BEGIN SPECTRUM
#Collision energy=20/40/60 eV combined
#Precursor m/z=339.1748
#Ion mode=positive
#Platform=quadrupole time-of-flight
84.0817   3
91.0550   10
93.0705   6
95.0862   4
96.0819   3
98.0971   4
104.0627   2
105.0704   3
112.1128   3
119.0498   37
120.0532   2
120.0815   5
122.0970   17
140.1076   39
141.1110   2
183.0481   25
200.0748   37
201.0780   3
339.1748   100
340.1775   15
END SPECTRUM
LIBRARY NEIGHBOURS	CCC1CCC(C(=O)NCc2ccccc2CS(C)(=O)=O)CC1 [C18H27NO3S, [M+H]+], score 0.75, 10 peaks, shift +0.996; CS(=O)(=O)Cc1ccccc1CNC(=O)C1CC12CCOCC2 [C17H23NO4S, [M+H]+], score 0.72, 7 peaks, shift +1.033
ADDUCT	[M+H]+
NEUTRAL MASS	338.1664
CANDIDATE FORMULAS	C25H22O (+1.4 ppm), C14H24F6O2 (-1.6 ppm), C13H25F2N4O2P (-2.4 ppm), C17H26N2O3S (+3.3 ppm), C12H27ClN6OS (+5.8 ppm); 42 CHNOPSFCl formulas within 10 ppm
FORMULA	C17H26N2O3S
FRAGMENTS	200.0748 C9H14NO2S+, 183.0481 C9H11O2S+, 140.1076 C8H14NO+, 122.0970 C8H12N+, 119.0498 C8H7O+
RDBE	6
GROUPS	amide, sulfone, secondary amine, benzene ring, piperidine
SMILES	C(NC(=O)CCC1CCNCC1)c1ccccc1CS(C)(=O)=O
